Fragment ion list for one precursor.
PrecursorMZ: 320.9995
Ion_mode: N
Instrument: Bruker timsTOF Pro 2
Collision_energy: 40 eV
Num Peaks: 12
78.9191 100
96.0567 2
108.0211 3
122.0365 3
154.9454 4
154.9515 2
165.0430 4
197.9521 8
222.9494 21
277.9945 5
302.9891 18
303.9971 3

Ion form [M-H]-; neutral M computed as 320.9995 + 1.0073 = 322.0068.
The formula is C12H11BrN4O2 (+0.7 ppm, RDBE 9).
Proposed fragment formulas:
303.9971 C12H9BrN4O-, loss of HO
302.9891 C12H8BrN4O-, loss of water (H2O)
277.9945 C11H9BrN3O-, loss of isocyanic acid (CHNO)
165.0430 C6H5N4O2-, loss of C6H5Br
78.9191 Br-, loss of C12H10N4O2; bromide
Fragments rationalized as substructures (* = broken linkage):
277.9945 *c1cn(C)nc1NC(=O)c1ccc(Br)cc1
165.0430 *C(=O)Nc1nn(C)cc1C(N)=O
Formula C12H11BrN4O2 - structure Cn1cc(C(N)=O)c(NC(=O)c2ccc(Br)cc2)n1.
